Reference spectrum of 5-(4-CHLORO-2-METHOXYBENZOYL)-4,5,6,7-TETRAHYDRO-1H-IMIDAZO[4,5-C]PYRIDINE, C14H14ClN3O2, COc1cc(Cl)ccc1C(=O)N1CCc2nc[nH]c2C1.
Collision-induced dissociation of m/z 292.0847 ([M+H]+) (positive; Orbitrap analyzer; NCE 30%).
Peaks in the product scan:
169.0053 100
107.0605 23
186.0319 10
95.0604 3
80.0495 2
